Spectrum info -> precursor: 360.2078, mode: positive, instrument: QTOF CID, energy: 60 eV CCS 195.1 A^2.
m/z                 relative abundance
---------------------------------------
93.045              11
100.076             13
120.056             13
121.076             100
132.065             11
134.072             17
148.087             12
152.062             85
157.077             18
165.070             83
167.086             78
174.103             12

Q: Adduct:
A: [M+H]+
Q: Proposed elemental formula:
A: C23H25N3O
Q: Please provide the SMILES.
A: OC1CCN(c2ncccc2NCc2cccc(-c3ccccc3)c2)CC1
